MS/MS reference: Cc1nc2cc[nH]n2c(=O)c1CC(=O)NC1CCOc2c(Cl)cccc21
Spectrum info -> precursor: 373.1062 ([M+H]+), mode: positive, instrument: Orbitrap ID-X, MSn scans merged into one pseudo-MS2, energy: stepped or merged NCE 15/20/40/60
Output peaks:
42.0338	63
51.0229	46
53.0385	55
65.0385	56
77.0385	149
79.0541	204
95.0490	104
103.0540	175
106.0650	86
108.0555	26
131.0489	28
132.0566	70
133.0521	31
134.0599	163
139.0306	201
162.0660	999
167.0257	266
190.0610	588
207.0876	586
